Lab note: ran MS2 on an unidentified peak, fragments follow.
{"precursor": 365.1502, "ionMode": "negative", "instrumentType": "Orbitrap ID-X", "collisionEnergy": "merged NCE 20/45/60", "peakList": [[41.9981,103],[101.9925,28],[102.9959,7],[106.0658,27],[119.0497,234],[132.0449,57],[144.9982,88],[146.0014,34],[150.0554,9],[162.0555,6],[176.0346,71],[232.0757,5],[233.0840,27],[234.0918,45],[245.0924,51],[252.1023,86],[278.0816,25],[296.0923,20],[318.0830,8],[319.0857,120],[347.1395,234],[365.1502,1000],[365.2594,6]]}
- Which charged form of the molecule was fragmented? [M-H]-
- Proposed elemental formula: C21H22N2O4
- Structure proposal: c1cc(NC(=O)c2ccc3c(c2)CCO3)c(C)c(C(=O)N2CCOCC2)c1
